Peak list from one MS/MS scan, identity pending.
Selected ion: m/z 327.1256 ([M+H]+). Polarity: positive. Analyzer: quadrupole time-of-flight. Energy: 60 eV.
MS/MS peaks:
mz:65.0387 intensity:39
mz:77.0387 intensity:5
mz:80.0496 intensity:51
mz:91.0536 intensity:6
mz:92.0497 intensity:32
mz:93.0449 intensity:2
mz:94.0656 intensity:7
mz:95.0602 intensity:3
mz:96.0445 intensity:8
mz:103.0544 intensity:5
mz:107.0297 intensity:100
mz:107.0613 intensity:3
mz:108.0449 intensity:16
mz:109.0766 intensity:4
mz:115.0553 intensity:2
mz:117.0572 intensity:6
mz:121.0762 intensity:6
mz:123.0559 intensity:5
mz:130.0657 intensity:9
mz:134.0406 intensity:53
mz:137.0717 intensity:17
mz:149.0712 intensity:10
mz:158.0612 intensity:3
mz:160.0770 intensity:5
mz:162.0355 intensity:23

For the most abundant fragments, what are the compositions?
162.0355 C9H5FNO+, 134.0406 C8H5FN+, 108.0449 C6H6NO+
What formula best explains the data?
C17H15FN4O2
Structure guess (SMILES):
Cn1cnc2c(c1=O)CCN(C(=O)c1cc3c(F)cccc3[nH]1)C2
